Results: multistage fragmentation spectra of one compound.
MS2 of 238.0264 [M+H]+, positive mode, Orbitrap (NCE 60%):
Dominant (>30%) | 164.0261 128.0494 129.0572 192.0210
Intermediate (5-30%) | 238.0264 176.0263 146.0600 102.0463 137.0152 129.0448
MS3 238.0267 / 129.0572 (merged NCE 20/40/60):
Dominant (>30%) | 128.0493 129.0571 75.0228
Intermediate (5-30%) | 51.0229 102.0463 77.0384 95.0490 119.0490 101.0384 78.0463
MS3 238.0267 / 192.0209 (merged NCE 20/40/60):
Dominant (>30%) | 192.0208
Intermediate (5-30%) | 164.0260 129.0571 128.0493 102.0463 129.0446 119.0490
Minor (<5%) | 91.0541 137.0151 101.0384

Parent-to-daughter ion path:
C11H9ClNO3+, minus C2H2ClO3 gives C9H7N+
C11H9ClNO3+, minus CH2O2 gives C10H7ClNO+
formula: C11H8ClNO3
smiles: Cn1cc(C(=O)O)c(=O)c2cc(Cl)ccc21
